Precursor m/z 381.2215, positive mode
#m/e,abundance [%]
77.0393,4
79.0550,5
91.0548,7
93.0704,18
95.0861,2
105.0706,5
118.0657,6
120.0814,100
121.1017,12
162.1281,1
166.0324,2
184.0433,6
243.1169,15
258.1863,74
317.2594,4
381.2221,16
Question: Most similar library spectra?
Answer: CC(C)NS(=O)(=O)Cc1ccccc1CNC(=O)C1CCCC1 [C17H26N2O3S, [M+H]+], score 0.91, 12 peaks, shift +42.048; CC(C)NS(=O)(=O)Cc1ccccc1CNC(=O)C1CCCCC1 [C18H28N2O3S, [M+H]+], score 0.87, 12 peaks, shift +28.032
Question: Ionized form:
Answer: [M+H]+
Question: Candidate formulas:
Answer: C20H32N2O3S (+2.3 ppm), C19H34ClFO4 (+3.3 ppm), C19H35Cl2FN2 (-5.0 ppm), C13H26F6N6 (+5.0 ppm), C17H30F2N2O5 (+5.1 ppm); 49 CHNOPSFCl formulas within 10 ppm
Question: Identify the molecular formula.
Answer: C20H32N2O3S
Question: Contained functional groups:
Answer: amide, sulfonamide, benzene ring
Question: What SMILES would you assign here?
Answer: CC(C)NS(=O)(=O)Cc1ccccc1CNC(=O)CCC1CCCCC1
Question: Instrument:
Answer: Bruker timsTOF Pro 2
Question: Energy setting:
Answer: stepped 20/40/60 eV
Question: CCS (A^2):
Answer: 193.9
